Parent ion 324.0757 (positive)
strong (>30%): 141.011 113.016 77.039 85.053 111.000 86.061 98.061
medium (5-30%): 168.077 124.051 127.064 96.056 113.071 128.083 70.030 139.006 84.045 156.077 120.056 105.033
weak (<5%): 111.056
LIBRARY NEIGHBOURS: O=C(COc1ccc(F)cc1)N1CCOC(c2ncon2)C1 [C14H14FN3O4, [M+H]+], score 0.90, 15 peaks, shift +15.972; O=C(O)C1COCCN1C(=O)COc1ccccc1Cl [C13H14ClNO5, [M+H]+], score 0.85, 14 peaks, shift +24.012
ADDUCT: [M+H]+
FORMULA: C14H14ClN3O4
FRAGMENTS: 168.077 C7H10N3O2+, 141.011 C7H6ClO+, 113.016 C6H6Cl+, 111.000 C6H4Cl+, 98.061 C5H8NO+, 86.061 C4H8NO+, 85.053 C4H7NO+, 77.039 C6H5+
GROUPS: amide; benzene ring; morpholine; aryl chloride
SMILES: O=C(COc1ccccc1Cl)N1CCOC(c2ncon2)C1
INSTRUMENT: Bruker timsTOF Pro 2
COLLISION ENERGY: 40 eV
CCS: 168.2
